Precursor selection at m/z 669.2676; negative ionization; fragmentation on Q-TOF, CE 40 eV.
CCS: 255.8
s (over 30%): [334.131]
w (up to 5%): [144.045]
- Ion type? [2M-H]-
- State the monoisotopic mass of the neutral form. 335.1382
- Which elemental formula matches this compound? C18H17N5O2
- What's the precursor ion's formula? C36H33N10O4-
- Which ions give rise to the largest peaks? 334.131 C18H16N5O2-
- SMILES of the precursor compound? N#Cc1cccc(C2CN(Cc3cc(=O)n4nccc4[nH]3)CCO2)c1
